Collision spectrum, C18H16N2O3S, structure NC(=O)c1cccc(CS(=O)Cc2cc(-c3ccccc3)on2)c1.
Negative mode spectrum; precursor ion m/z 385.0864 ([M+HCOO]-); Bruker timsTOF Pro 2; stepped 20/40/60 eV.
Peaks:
<m_z>339.0795 321.0704 291.1132 289.0975 180.0126 174.0549 166.0324 156.0447 144.0454 134.0611 133.0533</m_z>
<h>24 12 31 74 44 3 6 26 100 12 3</h>
Ion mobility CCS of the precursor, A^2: 185.3
